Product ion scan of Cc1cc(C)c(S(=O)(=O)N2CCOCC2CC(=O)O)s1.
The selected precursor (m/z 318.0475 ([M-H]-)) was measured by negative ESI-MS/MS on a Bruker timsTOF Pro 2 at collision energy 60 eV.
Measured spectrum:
30-100% | 111.0271
5-30% | 110.0194 70.9961
0-5% | 189.9983 174.9898 109.0167 105.9972 78.9736 77.9654 64.9708
Collision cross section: 168.8
